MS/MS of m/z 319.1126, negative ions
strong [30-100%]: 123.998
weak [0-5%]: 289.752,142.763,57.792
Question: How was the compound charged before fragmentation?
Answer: [M-H]-
Question: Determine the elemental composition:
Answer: C16H20N2O3S
Question: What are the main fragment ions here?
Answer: 123.998 C6H4OS-
Question: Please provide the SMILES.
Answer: O=C(CSc1ccc(O)cc1)N1CCN(C(=O)C2CC2)CC1
Question: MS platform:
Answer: Bruker timsTOF Pro 2
Question: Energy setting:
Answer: 60 eV
Question: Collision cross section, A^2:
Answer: 180.5
